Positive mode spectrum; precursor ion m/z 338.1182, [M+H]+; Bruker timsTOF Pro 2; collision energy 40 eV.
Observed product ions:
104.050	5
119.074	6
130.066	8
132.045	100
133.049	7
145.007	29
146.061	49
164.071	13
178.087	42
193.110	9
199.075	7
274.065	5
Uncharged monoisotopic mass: 337.1096
Ion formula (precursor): C15H20N3O4S+
Fragment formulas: 178.087 C10H12NO2+, 164.071 C9H10NO2+, 146.061 C9H8NO+, 145.007 C4H5N2O2S+, 132.045 C8H6NO+
What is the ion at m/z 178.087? C10H12NO2+
Going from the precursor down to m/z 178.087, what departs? C5H8N2O2S
Formula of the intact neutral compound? C15H19N3O4S
Ring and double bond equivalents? 8
Which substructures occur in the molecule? ester, aniline nitrogen, sulfonamide, benzene ring, imidazole
Predicted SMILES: CCOC(=O)c1ccccc1N(CC)S(=O)(=O)c1cn(C)cn1
